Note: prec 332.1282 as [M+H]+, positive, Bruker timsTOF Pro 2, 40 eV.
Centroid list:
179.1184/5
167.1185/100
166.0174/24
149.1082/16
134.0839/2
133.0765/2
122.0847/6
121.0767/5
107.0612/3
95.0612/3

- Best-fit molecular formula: C16H18ClN5O
- Structure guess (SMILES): Cn1ccnc1C1OCCCC1CNc1ccc(Cl)c(C#N)n1
